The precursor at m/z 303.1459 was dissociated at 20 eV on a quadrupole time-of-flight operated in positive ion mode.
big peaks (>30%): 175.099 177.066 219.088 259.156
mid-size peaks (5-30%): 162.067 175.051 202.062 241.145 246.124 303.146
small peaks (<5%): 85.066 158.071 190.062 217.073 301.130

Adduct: [M+H]+. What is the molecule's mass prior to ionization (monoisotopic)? 302.1379. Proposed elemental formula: C15H18N4O3. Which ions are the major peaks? 259.156 C14H19N4O+, 219.088 C10H11N4O2+, 177.066 C9H9N2O2+, 175.051 C9H7N2O2+. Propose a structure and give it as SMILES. CC(C)Cc1nc(CNc2ccc3oc(=O)n(C)c3c2)no1.
